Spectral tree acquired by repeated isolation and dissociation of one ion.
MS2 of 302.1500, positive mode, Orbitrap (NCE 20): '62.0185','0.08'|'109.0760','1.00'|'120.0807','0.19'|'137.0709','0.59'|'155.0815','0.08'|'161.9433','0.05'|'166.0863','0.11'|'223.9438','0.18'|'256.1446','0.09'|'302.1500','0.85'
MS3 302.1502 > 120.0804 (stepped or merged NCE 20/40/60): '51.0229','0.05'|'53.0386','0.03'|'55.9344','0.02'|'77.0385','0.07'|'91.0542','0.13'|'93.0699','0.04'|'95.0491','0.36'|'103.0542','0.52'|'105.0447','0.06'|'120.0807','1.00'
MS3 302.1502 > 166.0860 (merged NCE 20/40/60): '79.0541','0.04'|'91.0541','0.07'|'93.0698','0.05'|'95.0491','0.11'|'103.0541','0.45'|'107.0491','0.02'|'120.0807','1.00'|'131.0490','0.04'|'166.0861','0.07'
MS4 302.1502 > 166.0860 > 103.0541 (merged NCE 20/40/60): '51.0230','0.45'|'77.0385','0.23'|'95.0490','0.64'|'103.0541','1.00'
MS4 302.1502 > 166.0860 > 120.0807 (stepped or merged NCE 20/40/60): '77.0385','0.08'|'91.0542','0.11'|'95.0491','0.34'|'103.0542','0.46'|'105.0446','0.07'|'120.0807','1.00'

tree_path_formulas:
C16H20N3O3+ -(C8H10N2O3)-> C8H10N+
C16H20N3O3+ -(C7H8N2O)-> C9H12NO2+ -(CH5NO2)-> C8H7+
C16H20N3O3+ -(C7H8N2O)-> C9H12NO2+ -(CH2O2)-> C8H10N+
What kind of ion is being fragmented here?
[M+H]+
Formula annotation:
C16H19N3O3
What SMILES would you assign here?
Cc1n[nH]c(C)c1CC(=O)NC(Cc1ccccc1)C(=O)O
